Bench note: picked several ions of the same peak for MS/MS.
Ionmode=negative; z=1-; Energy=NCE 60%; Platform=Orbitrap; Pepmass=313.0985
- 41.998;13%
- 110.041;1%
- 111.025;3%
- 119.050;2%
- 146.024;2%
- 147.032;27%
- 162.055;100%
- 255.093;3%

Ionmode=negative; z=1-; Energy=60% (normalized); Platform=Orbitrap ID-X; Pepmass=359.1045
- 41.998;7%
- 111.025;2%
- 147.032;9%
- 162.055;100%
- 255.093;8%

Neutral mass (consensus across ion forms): 314.1058 from 313.0985 as [M-H]-; 314.1063 from 359.1045 as [M+HCOO]-
Neutral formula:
C17H15FN2O3
MS2 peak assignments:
from the [M+HCOO]- precursor, 41.998 CNO-
Assigned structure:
O=C(COc1cccc2c1CCNC2=O)Nc1ccc(F)cc1
